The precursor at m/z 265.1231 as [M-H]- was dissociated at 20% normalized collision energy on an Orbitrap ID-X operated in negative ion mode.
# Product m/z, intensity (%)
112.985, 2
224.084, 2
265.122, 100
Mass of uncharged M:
266.1307
Possible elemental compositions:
C18H18O2 (-1.1 ppm), C10H22N2O4S (+1.3 ppm), C10H20ClFN4O (-2.2 ppm); 11 CHNOPSFCl formulas within 5 ppm
Formula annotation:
C18H18O2
Biosynthetic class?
Shikimates and Phenylpropanoids > Lignans > Neolignans
Assigned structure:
C=CCc1ccc(O)c(-c2ccc(O)c(CC=C)c2)c1
What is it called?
Honokiol
